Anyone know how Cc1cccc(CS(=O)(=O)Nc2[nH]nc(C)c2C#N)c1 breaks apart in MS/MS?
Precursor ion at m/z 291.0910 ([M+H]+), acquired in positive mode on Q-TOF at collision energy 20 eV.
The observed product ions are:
mz,intensity
103.054,3
105.070,100
135.067,51
227.133,10
